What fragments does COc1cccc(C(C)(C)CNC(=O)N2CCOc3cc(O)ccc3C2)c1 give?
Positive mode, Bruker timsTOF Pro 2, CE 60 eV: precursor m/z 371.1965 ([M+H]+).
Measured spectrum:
strong (>30%): 91.0549 [C7H7+] 121.0656 [C8H9O+] 123.0450 [C7H7O2+]
medium (5-30%): 77.0390 [C6H5+] 81.0706 [C6H9+] 87.0558 [C3H7N2O+] 93.0702 [C7H9+] 95.0495 [C6H7O+] 107.0496 [C7H7O+] 109.0655 [C7H9O+] 137.0603 [C8H9O2+] 149.0606 [C9H9O2+]
CCS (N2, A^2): 181.2
